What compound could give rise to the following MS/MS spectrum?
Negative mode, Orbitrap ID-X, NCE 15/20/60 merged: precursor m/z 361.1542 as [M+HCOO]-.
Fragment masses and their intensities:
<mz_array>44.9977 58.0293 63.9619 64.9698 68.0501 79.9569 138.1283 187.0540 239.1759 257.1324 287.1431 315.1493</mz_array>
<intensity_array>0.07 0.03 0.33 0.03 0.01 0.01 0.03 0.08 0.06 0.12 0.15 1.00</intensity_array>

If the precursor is [M+HCOO]-, then M = 361.1542 - 44.9982 = 316.1560 Da.
Formula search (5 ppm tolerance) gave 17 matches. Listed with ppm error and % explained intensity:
C8H25ClN8OS -0.2 ppm, 96%
C11H26F2N4S2 -2.2 ppm, 86%
C13H24N4O3S -2.9 ppm, 100%
We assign C13H24N4O3S, which fits the MS/MS peaks best (-2.9 ppm; RDBE = 4).
Working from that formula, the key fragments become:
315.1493 C13H23N4O3S-, loss of formic acid from the adduct (CH2O2)
138.1283 C9H16N-, loss of C5H9N3O5S
63.9619 O2S-, loss of C14H25N4O3
These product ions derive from CCC(CC)C1CC(NS(=O)(=O)c2cn(C)nn2)CCO1, molecular formula C13H24N4O3S.
